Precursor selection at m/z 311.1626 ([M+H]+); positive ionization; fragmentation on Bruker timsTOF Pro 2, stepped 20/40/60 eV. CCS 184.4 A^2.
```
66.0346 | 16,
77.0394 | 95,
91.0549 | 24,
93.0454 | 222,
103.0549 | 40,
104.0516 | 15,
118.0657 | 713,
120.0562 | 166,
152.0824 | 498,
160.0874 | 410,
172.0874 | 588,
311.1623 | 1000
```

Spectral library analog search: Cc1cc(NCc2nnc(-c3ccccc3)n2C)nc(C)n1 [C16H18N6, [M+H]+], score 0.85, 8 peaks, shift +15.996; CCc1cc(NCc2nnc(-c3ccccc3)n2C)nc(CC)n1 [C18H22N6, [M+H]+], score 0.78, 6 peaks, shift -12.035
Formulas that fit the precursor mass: C14H23N4O2P (-1.7 ppm), C16H18N6O (+3.6 ppm), C18H24F2S (-4.4 ppm); 31 CHNOPSFCl formulas within 10 ppm
Q: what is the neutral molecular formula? C16H18N6O
Peak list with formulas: 172.0874 C10H10N3+; 160.0874 C9H10N3+; 152.0824 C7H10N3O+
Do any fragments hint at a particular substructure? 77.0394 = phenyl
SMILES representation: COCc1nccc(NCc2nnc(-c3ccccc3)n2C)n1
